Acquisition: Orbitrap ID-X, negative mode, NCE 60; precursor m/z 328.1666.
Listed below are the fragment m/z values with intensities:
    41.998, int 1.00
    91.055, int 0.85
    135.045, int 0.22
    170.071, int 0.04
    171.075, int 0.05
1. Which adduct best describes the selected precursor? [M-H]-
2. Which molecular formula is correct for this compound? C18H23N3O3
3. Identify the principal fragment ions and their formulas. 135.045 C8H7O2-, 91.055 C7H7-, 41.998 CNO-
4. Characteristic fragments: 41.998 = cyanate
5. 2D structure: CCC(NC(=O)Cc1cccc(C(=O)O)c1)c1c(C)nn(C)c1C
